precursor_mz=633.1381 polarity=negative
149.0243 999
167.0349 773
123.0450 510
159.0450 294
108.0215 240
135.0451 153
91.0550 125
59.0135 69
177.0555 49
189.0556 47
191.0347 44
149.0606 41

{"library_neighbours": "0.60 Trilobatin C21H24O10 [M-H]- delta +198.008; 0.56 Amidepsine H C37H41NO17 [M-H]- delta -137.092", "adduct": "[M+Cl]-", "neutral_mass": "598.1686", "formula": "C30H30O13", "fragments": "167.0349 C8H7O4-; 149.0243 C8H5O3-; 123.0450 C7H7O2-", "name": "Jacaglabroside b", "smiles": "O=C1C=CC(O)(CC(=O)OCC2OC(OC(=O)CC3(O)C=CC(=O)C=C3)C(OC(=O)Cc3ccccc3)C(O)C2O)C=C1", "reported_from": "Jacaranda glabra", "instrument": "Orbitrap ID-X", "collision_energy": "30% (normalized)"}
